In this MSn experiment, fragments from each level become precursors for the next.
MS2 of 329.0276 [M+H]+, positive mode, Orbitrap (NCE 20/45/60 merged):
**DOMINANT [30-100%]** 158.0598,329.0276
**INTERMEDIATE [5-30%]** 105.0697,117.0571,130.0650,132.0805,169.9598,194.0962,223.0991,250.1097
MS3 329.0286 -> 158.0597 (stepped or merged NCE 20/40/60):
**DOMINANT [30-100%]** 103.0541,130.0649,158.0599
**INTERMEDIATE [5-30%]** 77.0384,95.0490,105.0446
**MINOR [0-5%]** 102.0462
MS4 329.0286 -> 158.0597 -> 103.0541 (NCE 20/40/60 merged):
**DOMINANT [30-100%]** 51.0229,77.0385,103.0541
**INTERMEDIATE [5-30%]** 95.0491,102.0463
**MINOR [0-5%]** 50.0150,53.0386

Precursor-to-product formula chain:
C16H14BrN2O+ -(C6H6BrN)-> C10H8NO+ -(C2HNO)-> C8H7+
Formula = C16H13BrN2O
Smiles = Cc1ccc(C2C=NN(c3ccc(Br)cc3)C2=O)cc1
